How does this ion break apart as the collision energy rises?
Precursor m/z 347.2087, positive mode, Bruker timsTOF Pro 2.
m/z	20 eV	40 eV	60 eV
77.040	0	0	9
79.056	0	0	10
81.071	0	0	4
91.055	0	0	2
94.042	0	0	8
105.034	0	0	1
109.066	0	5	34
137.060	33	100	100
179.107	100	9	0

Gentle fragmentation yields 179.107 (C11H15O2+) as the main ion, while stronger fragmentation makes 137.060 (C8H9O2+) the main ion.
Which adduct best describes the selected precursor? [M+H]+
Can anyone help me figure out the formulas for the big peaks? 179.107 C11H15O2+; 137.060 C8H9O2+; 109.066 C7H9O+
Which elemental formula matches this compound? C18H26N4O3
Enter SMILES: COc1ccc(CN2CCC(O)(Cn3ccnn3)C2)c(OC(C)C)c1
